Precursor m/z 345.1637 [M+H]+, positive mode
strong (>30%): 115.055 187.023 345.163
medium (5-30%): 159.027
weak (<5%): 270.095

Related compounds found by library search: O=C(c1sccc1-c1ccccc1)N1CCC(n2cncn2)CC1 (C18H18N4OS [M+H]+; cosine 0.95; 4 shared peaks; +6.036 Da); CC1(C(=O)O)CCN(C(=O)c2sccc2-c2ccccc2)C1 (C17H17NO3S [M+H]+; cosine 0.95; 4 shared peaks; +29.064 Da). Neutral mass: 344.1558. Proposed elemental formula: C19H24N2O2S. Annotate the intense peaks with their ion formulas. 270.095 C16H16NOS+, 187.023 C11H7OS+, 159.027 C10H7S+. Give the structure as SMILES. CN(CCO)C1CCN(C(=O)c2cscc2-c2ccccc2)CC1. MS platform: Bruker timsTOF Pro 2. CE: 20/40/60 eV combined. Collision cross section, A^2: 180.4.
